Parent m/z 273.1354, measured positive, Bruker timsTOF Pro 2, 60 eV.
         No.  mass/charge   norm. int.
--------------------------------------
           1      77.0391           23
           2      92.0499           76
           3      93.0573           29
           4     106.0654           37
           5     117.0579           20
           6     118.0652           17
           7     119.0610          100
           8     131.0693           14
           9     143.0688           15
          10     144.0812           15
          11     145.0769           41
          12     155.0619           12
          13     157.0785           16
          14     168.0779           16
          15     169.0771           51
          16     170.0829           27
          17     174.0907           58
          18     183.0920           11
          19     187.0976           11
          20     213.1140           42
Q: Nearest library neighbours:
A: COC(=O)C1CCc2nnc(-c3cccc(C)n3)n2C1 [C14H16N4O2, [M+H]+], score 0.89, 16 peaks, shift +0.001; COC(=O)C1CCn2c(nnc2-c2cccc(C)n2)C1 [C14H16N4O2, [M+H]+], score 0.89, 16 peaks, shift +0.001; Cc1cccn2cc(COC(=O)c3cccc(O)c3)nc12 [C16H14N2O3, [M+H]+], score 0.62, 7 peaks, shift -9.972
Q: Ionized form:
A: [M+H]+
Q: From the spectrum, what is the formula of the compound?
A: C14H16N4O2
Q: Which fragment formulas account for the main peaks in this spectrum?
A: 213.1140 C12H13N4+; 93.0573 C6H7N+; 92.0499 C6H6N+
Q: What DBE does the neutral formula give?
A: 9
Q: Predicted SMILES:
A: COC(=O)C1CCc2nnc(-c3ncccc3C)n2C1
